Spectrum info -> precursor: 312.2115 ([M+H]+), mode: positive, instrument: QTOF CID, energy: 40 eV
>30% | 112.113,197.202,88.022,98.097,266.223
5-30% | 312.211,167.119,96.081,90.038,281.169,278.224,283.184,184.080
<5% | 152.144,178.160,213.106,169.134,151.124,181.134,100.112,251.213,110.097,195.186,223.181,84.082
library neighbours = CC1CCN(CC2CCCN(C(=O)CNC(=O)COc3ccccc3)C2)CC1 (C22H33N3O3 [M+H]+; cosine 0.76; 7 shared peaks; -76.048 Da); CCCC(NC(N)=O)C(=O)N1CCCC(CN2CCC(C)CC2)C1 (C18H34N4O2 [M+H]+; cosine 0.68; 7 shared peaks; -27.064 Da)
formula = C16H29N3OS
fragments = 266.223 C15H28N3O+, 197.202 C12H25N2+, 112.113 C7H14N+, 98.097 C6H12N+, 88.022 C3H6NS+
smiles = CC1CCCCN1CC1CCCN(C(=O)C2CSCN2)C1
